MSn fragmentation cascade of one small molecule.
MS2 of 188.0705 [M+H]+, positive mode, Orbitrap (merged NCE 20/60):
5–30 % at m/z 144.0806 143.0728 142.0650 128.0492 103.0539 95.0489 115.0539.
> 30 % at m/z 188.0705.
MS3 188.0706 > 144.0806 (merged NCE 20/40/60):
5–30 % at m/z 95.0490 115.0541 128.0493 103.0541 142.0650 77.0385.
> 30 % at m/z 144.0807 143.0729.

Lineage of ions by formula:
C11H10NO2+ -(CO2)-> C10H10N+
Formula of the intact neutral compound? C11H9NO2
Predicted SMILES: C(=O)(O)c1ccc2nc(C)ccc2c1
